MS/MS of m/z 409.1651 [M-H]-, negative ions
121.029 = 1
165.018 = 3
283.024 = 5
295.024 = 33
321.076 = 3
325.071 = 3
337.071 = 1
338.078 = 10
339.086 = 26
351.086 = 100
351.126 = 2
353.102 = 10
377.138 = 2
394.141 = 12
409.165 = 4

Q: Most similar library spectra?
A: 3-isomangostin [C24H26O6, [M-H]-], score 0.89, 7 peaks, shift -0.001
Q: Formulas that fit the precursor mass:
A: C24H26O6 (-1.4 ppm), C20H23ClN8 (-2.5 ppm), C17H31F5OS2 (-3.1 ppm); 68 CHNOPSFCl formulas within 5 ppm
Q: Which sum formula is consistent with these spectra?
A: C24H26O6
Q: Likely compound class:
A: Organoheterocyclic compounds / Benzopyrans
Q: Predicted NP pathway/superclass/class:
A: Shikimates and Phenylpropanoids > Xanthones
Q: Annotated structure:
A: COc1c(O)cc2oc3cc(O)c4c(c3c(=O)c2c1CC=C(C)C)OC(C)(C)CC4
Q: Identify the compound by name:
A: 1-Isomangostin
Q: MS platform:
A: Orbitrap ID-X
Q: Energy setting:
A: NCE 45
